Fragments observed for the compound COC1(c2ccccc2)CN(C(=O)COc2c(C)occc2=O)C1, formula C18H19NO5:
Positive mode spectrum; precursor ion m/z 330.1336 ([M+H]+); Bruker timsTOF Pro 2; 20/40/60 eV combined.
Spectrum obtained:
mz = np.array([109.029, 139.040, 167.035])
intensity = np.array([6, 100, 74])
ion = ["C6H5O2+", "C7H7O3+", "C8H7O4+"]
CCS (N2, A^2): 178.3
